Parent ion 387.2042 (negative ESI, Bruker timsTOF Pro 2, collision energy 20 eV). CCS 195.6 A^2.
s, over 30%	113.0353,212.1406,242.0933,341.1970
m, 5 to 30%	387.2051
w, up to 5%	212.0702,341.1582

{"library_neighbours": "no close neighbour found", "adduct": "[M+HCOO]-", "formula": "C19H26N4O2", "fragments": "341.1970 C19H25N4O2-; 242.0933 C13H12N3O2-; 212.1406 C10H18N3O2-", "neutral_losses": "CH2O2 (formic acid from the adduct) to 341.1970", "smiles": "CC(NC(=O)NCCc1cccc(C#N)c1)C(=O)N1CCCCC1C"}
